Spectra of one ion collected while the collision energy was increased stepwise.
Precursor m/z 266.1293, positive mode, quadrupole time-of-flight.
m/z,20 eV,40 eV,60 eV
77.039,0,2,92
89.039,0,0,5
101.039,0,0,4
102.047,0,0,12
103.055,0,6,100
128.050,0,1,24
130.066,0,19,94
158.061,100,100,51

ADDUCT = [M+H]+
FRAGMENTS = 158.061 C10H8NO+, 130.066 C9H8N+, 128.050 C9H6N+, 77.039 C6H5+
FORMULA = C16H15N3O
SMILES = c1ccc(CNC(=O)c2cn(C)c3ccccc23)nc1
